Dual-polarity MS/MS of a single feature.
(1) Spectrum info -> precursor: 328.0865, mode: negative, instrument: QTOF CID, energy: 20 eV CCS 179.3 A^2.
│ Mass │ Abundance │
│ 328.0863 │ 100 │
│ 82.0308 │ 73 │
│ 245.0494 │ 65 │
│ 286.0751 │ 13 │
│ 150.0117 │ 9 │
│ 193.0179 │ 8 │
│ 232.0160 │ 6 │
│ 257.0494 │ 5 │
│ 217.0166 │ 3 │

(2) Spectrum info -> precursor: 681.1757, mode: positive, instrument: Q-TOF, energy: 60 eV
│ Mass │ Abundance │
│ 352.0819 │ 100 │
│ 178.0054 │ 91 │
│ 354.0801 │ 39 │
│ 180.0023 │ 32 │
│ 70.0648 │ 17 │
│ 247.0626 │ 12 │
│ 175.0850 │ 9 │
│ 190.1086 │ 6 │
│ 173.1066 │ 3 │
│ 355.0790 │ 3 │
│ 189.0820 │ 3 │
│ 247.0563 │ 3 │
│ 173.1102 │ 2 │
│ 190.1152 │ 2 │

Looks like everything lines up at 329.0938 from 328.0865 as [M-H]-; 329.0932 from 681.1757 as [2M+Na]+ neutral.
{"formula": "C17H16ClN3O2", "fragments": "from the [M-H]- precursor, 286.0751 C15H13ClN3O-; 245.0494 C13H10ClN2O-; 193.0179 C9H6ClN2O-; 150.0117 C8H5ClN-; 82.0308 C4H4NO-", "smiles": "Cc1cc(C2CCCN2C(=O)c2cc3cc(Cl)ccc3[nH]2)no1"}
